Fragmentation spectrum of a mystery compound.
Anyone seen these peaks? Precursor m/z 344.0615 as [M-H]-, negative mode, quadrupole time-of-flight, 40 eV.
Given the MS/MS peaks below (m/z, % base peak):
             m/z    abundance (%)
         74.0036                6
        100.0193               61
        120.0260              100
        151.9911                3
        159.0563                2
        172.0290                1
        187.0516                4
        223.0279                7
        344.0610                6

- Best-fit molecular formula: C17H13ClFN3O2
- Propose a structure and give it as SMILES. CN(C)C(=O)c1ccc(NC(=O)c2ccc(F)c(C#N)c2)cc1Cl
